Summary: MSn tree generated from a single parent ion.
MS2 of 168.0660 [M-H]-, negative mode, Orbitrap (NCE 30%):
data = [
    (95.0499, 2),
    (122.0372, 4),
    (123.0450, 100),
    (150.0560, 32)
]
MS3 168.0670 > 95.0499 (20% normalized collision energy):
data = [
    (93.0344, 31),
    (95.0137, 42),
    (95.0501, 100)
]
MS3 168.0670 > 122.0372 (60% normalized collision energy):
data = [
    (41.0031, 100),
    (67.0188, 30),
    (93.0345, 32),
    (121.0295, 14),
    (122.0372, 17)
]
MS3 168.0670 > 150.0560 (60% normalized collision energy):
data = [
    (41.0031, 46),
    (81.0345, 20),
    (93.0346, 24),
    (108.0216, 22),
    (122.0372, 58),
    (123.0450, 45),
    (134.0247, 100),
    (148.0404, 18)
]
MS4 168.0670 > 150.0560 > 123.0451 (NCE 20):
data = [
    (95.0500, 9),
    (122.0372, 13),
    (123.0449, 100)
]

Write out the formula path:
C8H10NO3- -(C2H3NO2)-> C6H7O-
C8H10NO3- -(CH4NO)-> C7H6O2-
C8H10NO3- -(H2O)-> C8H8NO2- -(CHN)-> C7H7O2-
formula: C8H11NO3
np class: Alkaloids; Tyrosine alkaloids
smiles: NCC(O)c1ccc(O)c(O)c1
name: norepinephrine
